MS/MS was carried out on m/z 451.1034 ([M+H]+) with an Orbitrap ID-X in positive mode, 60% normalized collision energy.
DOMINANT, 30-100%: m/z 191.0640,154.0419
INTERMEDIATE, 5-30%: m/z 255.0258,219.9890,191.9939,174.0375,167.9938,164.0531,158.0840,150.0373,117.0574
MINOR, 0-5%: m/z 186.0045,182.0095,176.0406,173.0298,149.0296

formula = C20H23ClN4O2S2
smiles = Cc1cc(-c2c(C)sc(C)c2S(=O)(=O)N2CCN(c3cccc(Cl)c3)CC2)n[nH]1
name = 1-(3-CHLOROPHENYL)-4-{[2,5-DIMETHYL-4-(3-METHYL-1H-PYRAZOL-5-YL)THIOPHEN-3-YL]SULFONYL}PIPERAZINE
